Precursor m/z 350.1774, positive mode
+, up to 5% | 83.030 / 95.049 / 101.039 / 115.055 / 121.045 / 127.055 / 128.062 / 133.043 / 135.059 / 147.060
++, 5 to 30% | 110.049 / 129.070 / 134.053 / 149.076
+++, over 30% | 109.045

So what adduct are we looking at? [M+H]+
What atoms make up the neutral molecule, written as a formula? C19H24FNO4
Ion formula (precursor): C19H25FNO4+
Identify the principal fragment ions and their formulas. 149.076 C10H10F+; 134.053 C9H7F+; 109.045 C7H6F+
What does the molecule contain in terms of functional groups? carboxylic acid; amide; benzene ring; aryl fluoride
Putative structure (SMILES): O=C(O)C(CNC(=O)C1(Cc2ccccc2F)CC1)C1CCOCC1
Which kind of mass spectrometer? Bruker timsTOF Pro 2
Collision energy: 60 eV
CCS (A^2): 177.1
